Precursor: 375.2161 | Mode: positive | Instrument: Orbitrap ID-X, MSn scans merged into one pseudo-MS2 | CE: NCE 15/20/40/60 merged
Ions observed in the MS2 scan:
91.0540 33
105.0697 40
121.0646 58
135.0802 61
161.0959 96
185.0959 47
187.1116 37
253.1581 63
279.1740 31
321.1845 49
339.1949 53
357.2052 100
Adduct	[M+H]+
Formula	C22H30O5
Rdbe	8
Name	methylprednisolone
Smiles	CC1CC2C(C(O)CC3(C)C2CCC3(O)C(=O)CO)C2(C)C=CC(=O)C=C12
